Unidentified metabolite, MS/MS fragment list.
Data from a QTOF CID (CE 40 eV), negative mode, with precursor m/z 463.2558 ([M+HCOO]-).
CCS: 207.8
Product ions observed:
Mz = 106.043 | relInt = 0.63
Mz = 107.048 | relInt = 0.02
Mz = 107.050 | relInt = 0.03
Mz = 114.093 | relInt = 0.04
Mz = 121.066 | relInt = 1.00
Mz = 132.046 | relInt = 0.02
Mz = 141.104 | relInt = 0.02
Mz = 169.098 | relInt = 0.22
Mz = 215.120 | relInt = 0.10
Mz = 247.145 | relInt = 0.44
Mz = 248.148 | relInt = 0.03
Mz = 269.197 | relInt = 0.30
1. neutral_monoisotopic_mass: 418.2580
2. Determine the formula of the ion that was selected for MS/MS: C23H35N4O6-
3. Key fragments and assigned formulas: 269.197 C13H25N4O2-, 247.145 C14H19N2O2-, 215.120 C13H15N2O-, 169.098 C8H13N2O2-, 121.066 C8H9O-, 114.093 C6H12NO-
4. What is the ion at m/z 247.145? C14H19N2O2-
5. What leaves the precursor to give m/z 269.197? C10H10O4
6. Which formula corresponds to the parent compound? C22H34N4O4
7. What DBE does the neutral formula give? 8
8. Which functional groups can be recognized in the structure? amide, methoxy, urea, benzene ring
9. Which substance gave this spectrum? N-(butan-2-yl)-3-({4-[2-(2-methoxyphenyl)acetyl]-1,4-diazepane-1-carbonyl}amino)propanamide
10. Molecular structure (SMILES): CCC(C)NC(=O)CCNC(=O)N1CCCN(C(=O)Cc2ccccc2OC)CC1
